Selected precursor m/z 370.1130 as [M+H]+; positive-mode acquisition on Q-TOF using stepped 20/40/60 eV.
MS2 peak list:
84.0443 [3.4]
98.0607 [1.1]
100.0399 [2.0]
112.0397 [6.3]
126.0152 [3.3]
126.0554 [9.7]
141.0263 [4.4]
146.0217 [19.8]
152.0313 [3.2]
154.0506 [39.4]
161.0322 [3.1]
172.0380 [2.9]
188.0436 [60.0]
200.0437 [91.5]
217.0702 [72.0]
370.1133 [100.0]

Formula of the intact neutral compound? C15H14F3N5O3. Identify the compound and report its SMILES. O=C(CCN1C(=O)CCC1=O)NCc1nnc2ccc(C(F)(F)F)cn12. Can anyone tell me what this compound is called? 3-(2,5-dioxopyrrolidin-1-yl)-N-{[6-(trifluoromethyl)-[1,2,4]triazolo[4,3-a]pyridin-3-yl]methyl}propanamide.
